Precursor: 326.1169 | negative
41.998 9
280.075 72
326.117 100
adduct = [M-H]-
neutral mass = 327.1253
candidate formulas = C15H22NO5P (+1.9 ppm), C12H23F2N3OS2 (-2.7 ppm), C14H21N3O4S (-3.4 ppm); 26 CHNOPSFCl formulas within 5 ppm
formula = C14H21N3O4S
precursor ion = C14H20N3O4S-
rdbe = 6
smiles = CCOC(=O)NS(=O)(=O)c1cnccc1NC1CCCCC1
instrument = Orbitrap ID-X
collision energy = 20% (normalized)
